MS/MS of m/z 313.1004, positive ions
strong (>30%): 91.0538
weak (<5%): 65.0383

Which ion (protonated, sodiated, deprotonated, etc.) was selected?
[M+H]+
Deduce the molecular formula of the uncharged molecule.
C17H16N2O2S
Identify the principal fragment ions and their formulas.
91.0538 C7H7+
Predicted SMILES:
c1ccc(CN(C)S(=O)(=O)c2cccc3cccnc23)cc1
MS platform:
Orbitrap ID-X
Energy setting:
NCE 60
